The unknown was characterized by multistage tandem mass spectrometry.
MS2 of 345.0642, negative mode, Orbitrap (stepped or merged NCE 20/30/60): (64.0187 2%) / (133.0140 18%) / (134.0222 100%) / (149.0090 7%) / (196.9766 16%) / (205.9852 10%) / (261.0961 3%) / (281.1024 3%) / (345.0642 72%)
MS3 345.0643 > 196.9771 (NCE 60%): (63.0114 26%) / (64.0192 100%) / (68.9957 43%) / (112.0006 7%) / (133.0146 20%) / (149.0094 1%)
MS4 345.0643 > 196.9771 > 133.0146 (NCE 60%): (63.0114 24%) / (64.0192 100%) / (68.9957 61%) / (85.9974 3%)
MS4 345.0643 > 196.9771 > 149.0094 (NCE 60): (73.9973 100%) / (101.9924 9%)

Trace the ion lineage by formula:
C13H12F3N4O2S- -(C8H10N3)-> C5H2F3NO2S- -(O2S)-> C5H2F3N-
C13H12F3N4O2S- -(C8H10N3)-> C5H2F3NO2S- -(OS)-> C5H2F3NO-
1. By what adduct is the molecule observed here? [M-H]-
2. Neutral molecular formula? C13H13F3N4O2S
3. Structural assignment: O=S(=O)(Nc1cnc(CC2CC2)nc1)c1c[nH]c(C(F)(F)F)c1
